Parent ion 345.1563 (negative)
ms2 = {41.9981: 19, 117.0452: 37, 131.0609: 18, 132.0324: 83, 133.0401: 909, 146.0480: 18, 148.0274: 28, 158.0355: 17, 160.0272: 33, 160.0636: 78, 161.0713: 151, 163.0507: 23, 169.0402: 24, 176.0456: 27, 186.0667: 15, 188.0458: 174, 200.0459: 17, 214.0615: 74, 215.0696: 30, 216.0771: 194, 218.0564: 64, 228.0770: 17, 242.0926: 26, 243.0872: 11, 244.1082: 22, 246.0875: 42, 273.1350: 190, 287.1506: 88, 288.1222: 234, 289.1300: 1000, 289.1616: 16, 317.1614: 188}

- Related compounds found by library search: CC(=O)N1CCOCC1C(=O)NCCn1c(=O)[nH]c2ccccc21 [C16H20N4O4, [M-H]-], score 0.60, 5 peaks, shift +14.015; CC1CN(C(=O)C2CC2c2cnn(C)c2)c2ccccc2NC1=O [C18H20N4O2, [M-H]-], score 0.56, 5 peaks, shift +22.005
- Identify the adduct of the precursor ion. [M-H]-
- Chemical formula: C17H22N4O4
- Fragmentation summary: 289.1300 C14H17N4O3-, 216.0771 C11H10N3O2-, 133.0401 C7H5N2O-
- SMILES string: CCn1c(=O)c(=O)[nH]c2cc(C(=O)NCC3CN(C)CCO3)ccc21
- Instrument: Orbitrap ID-X
- CE: NCE 60%
